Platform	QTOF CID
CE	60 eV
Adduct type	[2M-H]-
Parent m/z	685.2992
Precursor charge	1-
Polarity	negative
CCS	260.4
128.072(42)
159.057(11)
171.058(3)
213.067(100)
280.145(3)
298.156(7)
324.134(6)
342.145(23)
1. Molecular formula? C18H21N3O4
2. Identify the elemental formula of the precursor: C36H41N6O8-
3. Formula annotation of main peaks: 342.145 C18H20N3O4-; 324.134 C18H18N3O3-; 298.156 C17H20N3O2-; 213.067 C12H9N2O2-; 159.057 C9H7N2O-; 128.072 C6H10NO2-
4. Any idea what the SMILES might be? c12ccccc1nc(CCCC(=O)NC1(C(=O)O)CCCC1)[nH]c2=O
